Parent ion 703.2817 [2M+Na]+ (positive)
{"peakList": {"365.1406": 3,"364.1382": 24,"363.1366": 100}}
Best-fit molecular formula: C16H24N2O4S
Any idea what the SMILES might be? O=S(=O)(N1CCCC1c1ccco1)N1CCOC2CCCCC21
What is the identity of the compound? 4-{[2-(furan-2-yl)pyrrolidin-1-yl]sulfonyl}-octahydro-2H-1,4-benzoxazine
Instrument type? Bruker timsTOF Pro 2
CE: 60 eV
CCS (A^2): 250.3
